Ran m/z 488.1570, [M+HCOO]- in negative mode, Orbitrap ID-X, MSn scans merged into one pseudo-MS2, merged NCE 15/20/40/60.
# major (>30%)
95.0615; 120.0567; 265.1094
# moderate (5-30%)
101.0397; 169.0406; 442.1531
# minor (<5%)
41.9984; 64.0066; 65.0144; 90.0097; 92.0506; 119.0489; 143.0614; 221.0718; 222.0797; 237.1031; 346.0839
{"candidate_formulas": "C24H21N5O4 (-1.3 ppm), C10H23F5N9O3P (+1.4 ppm), C25H22FN5S (+1.8 ppm), C17H26F4N3O4P (-2.1 ppm), C15H30ClN5O6S (-3.9 ppm); 96 CHNOPSFCl formulas within 5 ppm", "formula": "C24H21N5O4", "neutral_losses": "CH2O2 (formic acid from the adduct) to 442.1531", "rdbe": "17", "smiles": "O=C(Cn1c(-n2nc(C)cc2C)nc(-c2ccccc2)cc1=O)Nc1ccc2c(c1)OCO2"}
